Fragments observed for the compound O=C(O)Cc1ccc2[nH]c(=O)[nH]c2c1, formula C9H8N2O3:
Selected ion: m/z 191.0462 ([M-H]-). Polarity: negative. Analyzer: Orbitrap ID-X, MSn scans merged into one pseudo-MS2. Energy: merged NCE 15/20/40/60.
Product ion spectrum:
above 30% of base peak at m/z 147.0559 [C8H7N2O-] 146.0482 [C8H6N2O-].
5-30% at m/z 145.0403 [C8H5N2O-] 132.0326 [C7H4N2O-] 117.0456 [C7H5N2-] 41.9983 [CNO-].
below 5% at m/z 191.0452 [C9H7N2O3-] 66.0347 44.9979 [CHO2-].
